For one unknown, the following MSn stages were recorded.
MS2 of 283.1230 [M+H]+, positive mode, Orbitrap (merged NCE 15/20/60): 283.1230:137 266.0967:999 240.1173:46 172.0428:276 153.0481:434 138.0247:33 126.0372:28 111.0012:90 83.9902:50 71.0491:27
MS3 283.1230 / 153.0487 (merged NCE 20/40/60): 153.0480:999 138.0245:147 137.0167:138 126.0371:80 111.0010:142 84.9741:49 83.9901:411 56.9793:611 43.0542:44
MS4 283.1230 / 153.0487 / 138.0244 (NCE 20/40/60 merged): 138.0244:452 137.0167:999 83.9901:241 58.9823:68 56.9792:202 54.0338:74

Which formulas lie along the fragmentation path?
C12H19N4O2S+, minus C5H10N2O2 gives C7H9N2S+, minus CH3 gives C6H6N2S+
Which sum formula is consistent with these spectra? C12H18N4O2S. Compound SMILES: CC(C)c1nc(C(=O)NC2CCN(C(N)=O)C2)cs1.
